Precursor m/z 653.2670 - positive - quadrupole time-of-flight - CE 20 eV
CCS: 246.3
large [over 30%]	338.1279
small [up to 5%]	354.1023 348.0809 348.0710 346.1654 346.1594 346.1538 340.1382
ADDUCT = [2M+Na]+
FORMULA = C17H18FN3O2
FRAGMENTS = 338.1279 C17H18FN3NaO2+
